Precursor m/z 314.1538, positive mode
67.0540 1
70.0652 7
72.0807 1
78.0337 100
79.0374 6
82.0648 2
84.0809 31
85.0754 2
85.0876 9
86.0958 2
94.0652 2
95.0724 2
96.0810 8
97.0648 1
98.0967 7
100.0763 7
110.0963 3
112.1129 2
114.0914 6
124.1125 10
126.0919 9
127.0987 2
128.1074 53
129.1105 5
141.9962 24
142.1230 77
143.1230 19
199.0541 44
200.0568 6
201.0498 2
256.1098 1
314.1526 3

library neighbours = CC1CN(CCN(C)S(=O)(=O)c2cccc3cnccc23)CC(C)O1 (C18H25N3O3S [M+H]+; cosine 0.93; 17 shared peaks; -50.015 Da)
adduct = [M+H]+
neutral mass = 313.1460
formula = C14H23N3O3S
smiles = CC1CN(CCN(C)S(=O)(=O)c2cccnc2)CC(C)O1
instrument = Bruker timsTOF Pro 2
collision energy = 40 eV
ccs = 170.2
